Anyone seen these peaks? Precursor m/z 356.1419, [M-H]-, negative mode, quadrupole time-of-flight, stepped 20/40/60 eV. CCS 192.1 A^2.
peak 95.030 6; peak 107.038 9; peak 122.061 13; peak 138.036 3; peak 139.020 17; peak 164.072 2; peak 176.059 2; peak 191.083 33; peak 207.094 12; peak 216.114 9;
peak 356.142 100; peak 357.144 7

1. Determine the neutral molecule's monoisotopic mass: 357.1489
2. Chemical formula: C19H20FN3O3
3. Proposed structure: CCc1c[nH]c(=O)c(C(=O)N2CCN(C(=O)c3ccc(F)cc3)CC2)c1
4. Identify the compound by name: 5-ethyl-3-[4-(4-fluorobenzoyl)piperazine-1-carbonyl]-1,2-dihydropyridin-2-one
